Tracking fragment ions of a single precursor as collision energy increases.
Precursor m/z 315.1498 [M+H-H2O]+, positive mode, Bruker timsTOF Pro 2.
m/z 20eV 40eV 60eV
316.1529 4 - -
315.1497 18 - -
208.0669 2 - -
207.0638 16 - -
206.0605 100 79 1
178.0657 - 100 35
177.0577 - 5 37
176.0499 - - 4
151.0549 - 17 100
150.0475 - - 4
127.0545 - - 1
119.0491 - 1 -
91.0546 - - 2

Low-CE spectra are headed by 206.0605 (C14H8NO+); high-CE spectra are headed by 151.0549 (C12H7+).
fragments	206.0605 C14H8NO+, 178.0657 C13H8N+, 177.0577 C13H7N+, 151.0549 C12H7+
formula	C21H20N2O2
smiles	N#Cc1ccccc1-c1ccccc1C(=O)N1CCC(O)(C2CC2)C1
